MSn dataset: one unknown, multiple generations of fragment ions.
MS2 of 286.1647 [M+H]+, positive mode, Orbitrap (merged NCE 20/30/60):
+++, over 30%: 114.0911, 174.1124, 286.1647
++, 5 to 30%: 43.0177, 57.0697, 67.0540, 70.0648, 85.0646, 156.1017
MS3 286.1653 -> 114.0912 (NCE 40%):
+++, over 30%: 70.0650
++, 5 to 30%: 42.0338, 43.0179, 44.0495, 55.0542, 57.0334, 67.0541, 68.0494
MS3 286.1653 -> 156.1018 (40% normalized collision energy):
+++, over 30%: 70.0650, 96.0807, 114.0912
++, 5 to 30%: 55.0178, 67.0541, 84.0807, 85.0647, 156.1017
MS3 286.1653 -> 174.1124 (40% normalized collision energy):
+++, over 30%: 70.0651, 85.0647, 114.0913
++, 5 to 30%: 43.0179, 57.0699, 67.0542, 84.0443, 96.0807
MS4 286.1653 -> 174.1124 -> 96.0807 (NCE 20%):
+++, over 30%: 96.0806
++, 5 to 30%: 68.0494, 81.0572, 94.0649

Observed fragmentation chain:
C14H24NO5+ -(C8H12O4)-> C6H12NO+
C14H24NO5+ -(C6H10O3)-> C8H14NO2+
C14H24NO5+ -(C6H8O2)-> C8H16NO3+ -(C2H6O3)-> C6H10N+
Q: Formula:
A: C14H23NO5
Q: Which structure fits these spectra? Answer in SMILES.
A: O=C(O)CCN(CC1CCCO1)C(=O)C1CCCOC1
